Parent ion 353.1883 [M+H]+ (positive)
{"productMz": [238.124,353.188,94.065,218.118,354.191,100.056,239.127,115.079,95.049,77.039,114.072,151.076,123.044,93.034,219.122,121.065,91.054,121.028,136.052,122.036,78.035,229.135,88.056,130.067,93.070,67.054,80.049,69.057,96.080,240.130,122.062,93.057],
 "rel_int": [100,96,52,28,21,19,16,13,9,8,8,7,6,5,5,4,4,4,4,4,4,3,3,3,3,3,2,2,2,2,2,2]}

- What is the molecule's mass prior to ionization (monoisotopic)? 352.1798
- Formula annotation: C18H25FN2O4
- For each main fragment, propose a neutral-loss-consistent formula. 238.124 C13H17FNO2+, 218.118 C13H16NO2+, 94.065 C6H8N+
- Deduced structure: COc1ccccc1OCCN1CC(F)CC1C(=O)N1CCOCC1
- Title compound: 4-[(2S,4R)-4-fluoro-1-[2-(2-methoxyphenoxy)ethyl]pyrrolidine-2-carbonyl]morpholine
- Which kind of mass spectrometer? Bruker timsTOF Pro 2
- Energy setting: 20/40/60 eV combined
- CCS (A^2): 179.4
